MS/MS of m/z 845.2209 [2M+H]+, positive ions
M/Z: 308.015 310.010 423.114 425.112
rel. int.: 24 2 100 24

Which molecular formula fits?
C20H23ClN2O4S
Which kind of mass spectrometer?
Bruker timsTOF Pro 2
Collision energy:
40 eV
Collision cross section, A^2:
285.2
